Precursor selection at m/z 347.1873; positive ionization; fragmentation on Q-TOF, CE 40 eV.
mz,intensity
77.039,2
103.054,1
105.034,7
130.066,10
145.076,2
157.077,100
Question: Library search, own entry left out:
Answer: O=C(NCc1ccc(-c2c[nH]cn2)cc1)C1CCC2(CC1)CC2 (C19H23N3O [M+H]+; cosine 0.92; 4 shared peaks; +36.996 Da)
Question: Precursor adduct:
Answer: [M+H]+
Question: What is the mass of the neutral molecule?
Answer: 346.1794
Question: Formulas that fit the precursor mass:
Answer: C18H31FOS2 (0.0 ppm), C21H22N4O (+1.9 ppm), C10H28ClFN8S (-8.7 ppm), C13H29F2N2O4P (-9.5 ppm); 45 CHNOPSFCl formulas within 10 ppm
Question: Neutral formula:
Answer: C21H22N4O
Question: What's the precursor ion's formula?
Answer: C21H23N4O+
Question: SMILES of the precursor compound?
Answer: c1cncn1-c1ccc(CN2CCN(C(=O)c3ccccc3)CC2)cc1
Question: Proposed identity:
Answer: 1-benzoyl-4-{[4-(1H-imidazol-1-yl)phenyl]methyl}piperazine
